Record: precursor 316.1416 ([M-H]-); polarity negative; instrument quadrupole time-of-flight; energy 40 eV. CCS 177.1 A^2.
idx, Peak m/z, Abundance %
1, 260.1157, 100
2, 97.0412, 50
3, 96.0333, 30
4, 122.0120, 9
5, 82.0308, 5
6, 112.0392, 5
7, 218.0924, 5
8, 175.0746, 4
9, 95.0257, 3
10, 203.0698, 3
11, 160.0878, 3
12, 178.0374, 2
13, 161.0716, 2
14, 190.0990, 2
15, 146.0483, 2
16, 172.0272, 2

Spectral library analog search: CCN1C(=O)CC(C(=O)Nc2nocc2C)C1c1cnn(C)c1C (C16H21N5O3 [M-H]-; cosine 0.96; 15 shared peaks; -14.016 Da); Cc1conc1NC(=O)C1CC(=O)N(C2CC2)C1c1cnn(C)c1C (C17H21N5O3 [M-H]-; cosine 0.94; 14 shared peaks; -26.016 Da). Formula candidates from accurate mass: C15H19N5O3 (+0.3 ppm), C13H21F2N5S (+1.0 ppm), C10H19F4N5O2 (+4.4 ppm), C12H25F2NO4S (+5.2 ppm), C15H24FNO3S (+8.8 ppm); 31 CHNOPSFCl formulas within 10 ppm. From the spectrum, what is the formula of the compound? C15H19N5O3. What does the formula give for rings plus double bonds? 9. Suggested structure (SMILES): N1(C)C(=O)CC(C(=O)Nc2nocc2C)C1c1cnn(C)c1C.
